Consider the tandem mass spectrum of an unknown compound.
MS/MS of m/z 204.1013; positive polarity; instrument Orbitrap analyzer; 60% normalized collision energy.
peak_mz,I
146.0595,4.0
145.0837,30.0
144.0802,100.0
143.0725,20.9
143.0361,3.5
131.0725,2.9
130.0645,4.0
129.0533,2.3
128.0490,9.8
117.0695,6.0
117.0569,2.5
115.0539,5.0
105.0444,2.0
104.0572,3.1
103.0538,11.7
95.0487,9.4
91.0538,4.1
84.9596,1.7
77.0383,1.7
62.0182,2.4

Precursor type [M+H]+; M(neutral) = 204.1013 - 1.0073 = 203.0940 Da.
Considering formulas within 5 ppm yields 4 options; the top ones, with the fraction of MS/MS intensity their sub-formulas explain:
C7H14ClN5 +1.2 ppm, 0%
C12H13NO2 -3.0 ppm, 82%
C7H13F4NO +3.4 ppm, 0%
C5H10FN7O +4.6 ppm, 83%
Tied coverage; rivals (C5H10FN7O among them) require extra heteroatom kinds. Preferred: C12H13NO2, -3.0 ppm, RDBE 7.
Reading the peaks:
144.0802 C10H10N+, loss of acetic acid (C2H4O2)
143.0725 C10H9N+, loss of C2H5O2
130.0645 C9H8N+, loss of C3H6O2 (methyl acetate or propionic acid); indolylmethyl (quinolinium)
128.0490 C9H6N+, loss of C3H8O2
115.0539 C9H7+, loss of C3H7NO2
ID: Cn1cc(CCC(=O)O)c2ccccc21  FORMULA: C12H13NO2
